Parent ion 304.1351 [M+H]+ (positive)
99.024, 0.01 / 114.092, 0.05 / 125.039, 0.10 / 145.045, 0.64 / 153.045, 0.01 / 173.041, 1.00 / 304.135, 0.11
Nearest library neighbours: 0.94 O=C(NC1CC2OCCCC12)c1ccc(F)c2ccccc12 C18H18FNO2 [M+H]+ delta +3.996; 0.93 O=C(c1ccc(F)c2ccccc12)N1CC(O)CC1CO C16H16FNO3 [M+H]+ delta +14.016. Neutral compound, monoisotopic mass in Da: 303.1271. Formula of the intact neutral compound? C17H18FNO3. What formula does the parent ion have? C17H19FNO3+. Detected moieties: amide, alcohol, methoxy, benzene ring, pyrrolidine, aryl fluoride. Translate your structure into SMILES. COC1CC(CO)N(C(=O)c2ccc(F)c3ccccc23)C1. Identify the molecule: [(2S,4R)-1-(4-fluoronaphthalene-1-carbonyl)-4-methoxypyrrolidin-2-yl]methanol. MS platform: Bruker timsTOF Pro 2. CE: stepped 20/40/60 eV. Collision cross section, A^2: 166.8.
